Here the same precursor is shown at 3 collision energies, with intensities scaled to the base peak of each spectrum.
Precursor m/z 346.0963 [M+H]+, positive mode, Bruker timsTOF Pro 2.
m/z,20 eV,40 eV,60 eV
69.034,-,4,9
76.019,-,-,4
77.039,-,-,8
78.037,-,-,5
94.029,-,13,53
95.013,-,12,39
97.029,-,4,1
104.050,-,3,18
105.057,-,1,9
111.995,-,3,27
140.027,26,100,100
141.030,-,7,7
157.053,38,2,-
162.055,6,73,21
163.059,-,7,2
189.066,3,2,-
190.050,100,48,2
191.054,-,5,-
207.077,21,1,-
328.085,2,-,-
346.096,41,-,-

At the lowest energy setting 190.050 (C10H8NO3+) is the base peak; at the highest, 140.027 (C7H7ClN+) is.
Candidate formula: C17H16ClN3O3. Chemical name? N-[(1S)-1-(5-chloropyridin-2-yl)ethyl]-2-[2-(furan-2-yl)-5-methyl-1,3-oxazol-4-yl]acetamide. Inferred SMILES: Cc1oc(-c2ccco2)nc1CC(=O)NC(C)c1ccc(Cl)cn1.
